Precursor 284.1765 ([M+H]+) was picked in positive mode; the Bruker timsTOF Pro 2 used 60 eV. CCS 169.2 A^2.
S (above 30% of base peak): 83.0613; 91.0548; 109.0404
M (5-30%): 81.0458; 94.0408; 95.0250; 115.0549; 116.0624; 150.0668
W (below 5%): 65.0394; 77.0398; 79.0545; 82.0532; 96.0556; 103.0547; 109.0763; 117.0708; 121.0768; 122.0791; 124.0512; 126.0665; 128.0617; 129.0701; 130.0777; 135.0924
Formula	C17H21N3O
Smiles	Cn1nccc1C(=O)NCC1(Cc2ccccc2)CCC1
